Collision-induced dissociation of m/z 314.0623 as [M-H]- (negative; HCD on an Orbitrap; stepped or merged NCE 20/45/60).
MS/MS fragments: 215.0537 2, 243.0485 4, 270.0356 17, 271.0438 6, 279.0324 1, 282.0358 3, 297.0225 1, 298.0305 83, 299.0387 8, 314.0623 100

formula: C17H11F2NO3
smiles: COc1ccc(C(=O)c2c[nH]c3cc(F)c(F)cc3c2=O)cc1
